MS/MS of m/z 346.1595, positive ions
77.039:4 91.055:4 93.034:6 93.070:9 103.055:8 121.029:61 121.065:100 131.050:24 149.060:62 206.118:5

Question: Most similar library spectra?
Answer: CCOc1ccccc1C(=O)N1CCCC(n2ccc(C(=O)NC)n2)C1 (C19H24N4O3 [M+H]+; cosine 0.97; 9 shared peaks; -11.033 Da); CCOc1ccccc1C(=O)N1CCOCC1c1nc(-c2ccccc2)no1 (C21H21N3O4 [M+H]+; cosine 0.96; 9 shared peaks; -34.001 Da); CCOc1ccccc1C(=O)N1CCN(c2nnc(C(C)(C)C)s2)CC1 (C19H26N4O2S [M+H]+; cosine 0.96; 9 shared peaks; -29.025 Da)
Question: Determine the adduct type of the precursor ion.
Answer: [M+H]+
Question: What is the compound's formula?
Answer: C18H23N3O2S
Question: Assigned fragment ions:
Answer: 149.060 C9H9O2+, 131.050 C9H7O+, 121.065 C8H9O+, 121.029 C7H5O2+, 93.070 C7H9+
Question: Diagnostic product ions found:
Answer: 77.039 = phenyl
Question: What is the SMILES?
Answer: CCOc1ccccc1C(=O)N1CCCN(Cc2cscn2)CC1
Question: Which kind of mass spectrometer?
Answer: Bruker timsTOF Pro 2
Question: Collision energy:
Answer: 40 eV
Question: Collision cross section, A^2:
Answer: 175.8
